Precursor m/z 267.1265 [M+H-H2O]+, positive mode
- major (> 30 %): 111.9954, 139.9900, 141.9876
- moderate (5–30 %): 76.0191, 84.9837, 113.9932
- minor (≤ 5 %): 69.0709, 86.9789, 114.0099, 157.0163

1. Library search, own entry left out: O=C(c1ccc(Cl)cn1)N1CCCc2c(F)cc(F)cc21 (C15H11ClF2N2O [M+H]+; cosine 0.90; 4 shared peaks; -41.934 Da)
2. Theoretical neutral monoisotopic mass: 284.1292
3. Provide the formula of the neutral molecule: C14H21ClN2O2
4. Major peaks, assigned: 139.9900 C6H3ClNO+, 111.9954 C5H3ClN+, 76.0191 C5H2N+, 69.0709 C5H9+
5. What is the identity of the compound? 3-chloro-N-(2,2-diethyl-4-hydroxybutyl)pyridine-4-carboxamide
6. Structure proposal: CCC(CC)(CCO)CNC(=O)c1ccncc1Cl
7. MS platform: Bruker timsTOF Pro 2
8. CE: 40 eV
9. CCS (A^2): 157.6
